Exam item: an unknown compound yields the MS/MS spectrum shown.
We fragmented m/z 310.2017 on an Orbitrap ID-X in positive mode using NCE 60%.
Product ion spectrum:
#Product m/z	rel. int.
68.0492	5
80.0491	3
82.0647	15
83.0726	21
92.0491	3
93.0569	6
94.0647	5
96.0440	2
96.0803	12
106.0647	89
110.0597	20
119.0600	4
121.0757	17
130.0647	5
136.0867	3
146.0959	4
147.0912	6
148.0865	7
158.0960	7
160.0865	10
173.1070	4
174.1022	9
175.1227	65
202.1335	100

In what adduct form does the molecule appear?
[M+H]+
Composition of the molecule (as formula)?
C18H23N5
What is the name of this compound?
N-{5H,6H,7H-CYCLOPENTA[D]PYRIMIDIN-4-YL}-1-[(PYRIDIN-2-YL)METHYL]PIPERIDIN-3-AMINE
What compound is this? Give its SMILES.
c1ccc(CN2CCCC(Nc3ncnc4c3CCC4)C2)nc1
